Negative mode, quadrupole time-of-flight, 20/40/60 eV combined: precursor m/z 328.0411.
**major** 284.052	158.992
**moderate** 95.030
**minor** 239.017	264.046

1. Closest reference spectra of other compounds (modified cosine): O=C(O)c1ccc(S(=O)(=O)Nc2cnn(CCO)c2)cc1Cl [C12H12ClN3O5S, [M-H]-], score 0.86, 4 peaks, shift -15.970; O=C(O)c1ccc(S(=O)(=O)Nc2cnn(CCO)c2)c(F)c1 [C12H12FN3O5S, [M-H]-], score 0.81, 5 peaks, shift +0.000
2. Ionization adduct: [M-H]-
3. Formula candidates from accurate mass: C12H12FN3O5S (+0.6 ppm), C15H9ClFN5O (+1.2 ppm), C9H13F2N3O6S (-2.8 ppm), C9H10F3N3O7 (+3.9 ppm), C12H12F5NO2S (-7.6 ppm); 87 CHNOPSFCl formulas within 10 ppm
4. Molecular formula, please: C12H12FN3O5S
5. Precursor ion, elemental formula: C12H11FN3O5S-
6. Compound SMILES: O=C(O)c1ccc(S(=O)(=O)Nc2cnn(CCO)c2)cc1F
